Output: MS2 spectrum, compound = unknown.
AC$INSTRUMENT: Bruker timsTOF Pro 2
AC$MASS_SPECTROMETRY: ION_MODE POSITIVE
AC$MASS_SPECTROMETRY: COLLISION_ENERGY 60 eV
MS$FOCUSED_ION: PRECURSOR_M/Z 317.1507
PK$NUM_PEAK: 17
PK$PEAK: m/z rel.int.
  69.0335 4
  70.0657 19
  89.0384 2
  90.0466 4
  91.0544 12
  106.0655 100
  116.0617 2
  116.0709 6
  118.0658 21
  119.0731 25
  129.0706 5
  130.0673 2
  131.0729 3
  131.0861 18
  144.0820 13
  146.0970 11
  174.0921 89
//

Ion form [M+H]+; neutral M computed as 317.1507 - 1.0073 = 316.1434.
How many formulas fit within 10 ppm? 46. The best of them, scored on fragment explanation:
C17H20N2O4 +3.5 ppm, 99%
C12H18F2N6O2 -7.9 ppm, 100%
C10H17FN8O3 +8.4 ppm, 100%
Coverage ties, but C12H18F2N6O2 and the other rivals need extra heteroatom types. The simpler C17H20N2O4 is right (+3.5 ppm; RDBE 9).
Fragment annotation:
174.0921 C11H12NO+, loss of C6H9NO3
119.0731 C8H9N+, loss of C9H12NO4
118.0658 C8H8N+, loss of C9H13NO4
106.0655 C7H8N+, loss of C10H13NO4
70.0657 C4H8N+, loss of C13H13NO4; pyrrolinium (proline/pyrrolidine immonium)
Formula C17H20N2O4 - structure C1CCN(C(=O)Cc2ccc(N3CCCC3=O)cc2)C1C(=O)O.
